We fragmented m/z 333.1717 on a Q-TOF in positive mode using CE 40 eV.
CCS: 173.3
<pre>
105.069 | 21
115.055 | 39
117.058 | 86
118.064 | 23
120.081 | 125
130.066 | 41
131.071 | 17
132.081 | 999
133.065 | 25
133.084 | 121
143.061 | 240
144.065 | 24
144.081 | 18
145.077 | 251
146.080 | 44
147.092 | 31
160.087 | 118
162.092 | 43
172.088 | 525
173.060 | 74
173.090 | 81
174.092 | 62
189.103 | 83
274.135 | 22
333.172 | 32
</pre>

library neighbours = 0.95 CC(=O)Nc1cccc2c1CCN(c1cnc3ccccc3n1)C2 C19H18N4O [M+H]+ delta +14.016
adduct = [M+H]+
formula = C20H20N4O
groups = amide, benzene ring
smiles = CC(=O)Nc1cccc2c1CCN(c1nc3ccccc3nc1C)C2
name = N-[2-(3-methylquinoxalin-2-yl)-1,2,3,4-tetrahydroisoquinolin-5-yl]acetamide
